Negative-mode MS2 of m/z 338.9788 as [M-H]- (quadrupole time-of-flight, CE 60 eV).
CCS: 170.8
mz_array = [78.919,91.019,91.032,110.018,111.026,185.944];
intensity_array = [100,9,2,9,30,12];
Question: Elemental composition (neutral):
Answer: C13H10BrFN2O3
Question: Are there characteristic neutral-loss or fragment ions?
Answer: 78.919 = bromide
Question: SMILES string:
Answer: Oc1ccc(C(=O)Nc2cn(C)cc(Br)c2=O)c(F)c1
